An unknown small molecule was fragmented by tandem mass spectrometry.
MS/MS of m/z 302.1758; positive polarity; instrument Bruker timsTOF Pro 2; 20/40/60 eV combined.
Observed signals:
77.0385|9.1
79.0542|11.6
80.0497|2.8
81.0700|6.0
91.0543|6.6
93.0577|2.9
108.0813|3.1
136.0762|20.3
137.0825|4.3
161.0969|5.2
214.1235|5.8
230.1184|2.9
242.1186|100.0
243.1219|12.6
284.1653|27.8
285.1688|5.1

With [M+H]+ as the ion type, we get M = 302.1758 - 1.0073 = 301.1685.
Mass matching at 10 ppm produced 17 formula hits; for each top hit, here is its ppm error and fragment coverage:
C11H23N7OS +0.1 ppm, 76%
C18H23NO3 +2.4 ppm, 90%
C13H24ClN5O +5.3 ppm, 90%
C12H24N5O2P +5.9 ppm, 92%
C11H20FN7O2 +7.5 ppm, 80%
Parsimony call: C18H23NO3 (+2.4 ppm, RDBE 8) beats C12H24N5O2P, which covers the fragments equally but needs more heteroatom kinds.
Interpreting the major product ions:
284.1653 C18H22NO2+, loss of water (H2O)
242.1186 C15H16NO2+, loss of C3H8O
214.1235 C14H16NO+, loss of C4H8O2
161.0969 C11H13O+, loss of C7H11NO2
136.0762 C8H10NO+, loss of C10H14O2
91.0543 C7H7+, loss of C11H17NO3; benzyl/tropylium
81.0700 C6H9+, loss of C12H15NO3
79.0542 C6H7+, loss of C12H17NO3
77.0385 C6H5+, loss of C12H19NO3; phenyl
The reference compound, CC(O)CCc1ccc(OCc2noc3c2CCCC3)cc1, has the formula C18H23NO3.
